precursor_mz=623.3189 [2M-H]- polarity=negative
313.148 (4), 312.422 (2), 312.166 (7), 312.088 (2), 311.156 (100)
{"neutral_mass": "312.1620", "formula": "C14H24N4O2S", "instrument": "Bruker timsTOF Pro 2", "collision_energy": "40 eV", "ccs": "243.8"}
